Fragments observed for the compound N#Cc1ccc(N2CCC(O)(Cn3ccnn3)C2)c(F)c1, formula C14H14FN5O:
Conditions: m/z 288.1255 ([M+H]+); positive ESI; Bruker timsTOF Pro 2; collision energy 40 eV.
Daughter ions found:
s [> 30 %] at m/z 149.052 [C8H6FN2+].
m [5–30 %] at m/z 147.036 [C8H4FN2+], 201.083 [C12H10FN2+], 70.041 [C2H4N3+], 102.034 [C7H4N+].
Ion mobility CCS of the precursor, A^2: 172.4
